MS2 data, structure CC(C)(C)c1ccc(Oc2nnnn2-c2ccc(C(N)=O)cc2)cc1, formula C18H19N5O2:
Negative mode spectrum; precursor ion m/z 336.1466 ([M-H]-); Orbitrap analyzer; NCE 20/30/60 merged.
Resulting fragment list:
[336.147, 100] C18H18N5O2-, [41.998, 70] CNO-, [116.037, 48], [308.141, 27], [292.109, 21] C17H14N3O2-, [159.043, 19], [119.024, 16], [176.046, 13], [249.102, 9], [265.134, 8], [133.040, 8]
